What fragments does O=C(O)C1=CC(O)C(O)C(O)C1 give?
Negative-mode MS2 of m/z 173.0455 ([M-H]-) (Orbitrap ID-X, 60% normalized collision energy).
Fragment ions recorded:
abundant [30-100%] at m/z 93.0341 [C6H5O-].
less abundant [5-30%] at m/z 81.0340 [C5H5O-], 73.0291 [C3H5O2-], 71.0134 [C3H3O2-], 65.0392 [C5H5-], 55.0184 [C3H3O-], 43.0185 [C2H3O-], 41.0029 [C2HO-].
